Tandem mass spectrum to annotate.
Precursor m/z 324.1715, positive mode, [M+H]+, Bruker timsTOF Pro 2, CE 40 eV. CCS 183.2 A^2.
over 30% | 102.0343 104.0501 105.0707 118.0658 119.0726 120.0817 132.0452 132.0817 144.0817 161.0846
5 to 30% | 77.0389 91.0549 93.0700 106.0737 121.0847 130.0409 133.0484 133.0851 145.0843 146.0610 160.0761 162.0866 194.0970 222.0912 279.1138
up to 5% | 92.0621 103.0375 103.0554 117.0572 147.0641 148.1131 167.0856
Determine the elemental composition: C19H21N3O2. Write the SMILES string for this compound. CN(C)Cc1ccccc1CNC(=O)COc1ccc(C#N)cc1.
